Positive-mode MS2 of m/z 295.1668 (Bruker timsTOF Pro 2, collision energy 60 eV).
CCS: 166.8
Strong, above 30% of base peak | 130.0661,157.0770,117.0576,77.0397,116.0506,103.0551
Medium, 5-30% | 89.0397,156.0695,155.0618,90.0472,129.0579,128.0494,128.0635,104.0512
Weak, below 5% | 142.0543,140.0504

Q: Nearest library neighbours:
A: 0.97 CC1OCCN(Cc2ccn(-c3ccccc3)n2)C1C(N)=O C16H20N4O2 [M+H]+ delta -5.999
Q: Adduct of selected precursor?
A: [M+H]+
Q: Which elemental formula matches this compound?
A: C16H18N6
Q: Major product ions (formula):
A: 157.0770 C10H9N2+, 156.0695 C10H8N2+, 155.0618 C10H7N2+, 128.0494 C9H6N+, 77.0397 C6H5+
Q: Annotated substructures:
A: secondary amine; benzene ring; pyrazole
Q: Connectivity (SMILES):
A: c1ccc(-n2ccc(CNC3CCc4ncnn4C3)n2)cc1
